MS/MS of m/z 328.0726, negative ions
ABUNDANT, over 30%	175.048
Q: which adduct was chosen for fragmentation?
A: [M-H]-
Q: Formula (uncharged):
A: C14H14F3N3OS
Q: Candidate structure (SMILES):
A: C1CC1c1cc(C(F)(F)F)nn1CCNC(=O)c1ccsc1
Q: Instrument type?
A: Orbitrap ID-X
Q: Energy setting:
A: NCE 30
